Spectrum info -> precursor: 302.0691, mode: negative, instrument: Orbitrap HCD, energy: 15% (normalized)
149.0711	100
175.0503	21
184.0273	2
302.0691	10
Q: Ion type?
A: [M-H]-
Q: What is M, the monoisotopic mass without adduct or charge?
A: 303.0775
Q: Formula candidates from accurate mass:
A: C10H15Cl2N7 (-0.7 ppm), C15H14ClN3O2 (-3.6 ppm), C12H17NO6S (-4.2 ppm); 25 CHNOPSFCl formulas within 5 ppm
Q: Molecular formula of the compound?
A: C15H14ClN3O2
Q: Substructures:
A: amide; urea; benzene ring; aryl chloride
Q: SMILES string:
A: O=C(Cc1ccccc1)NNC(=O)Nc1cccc(Cl)c1
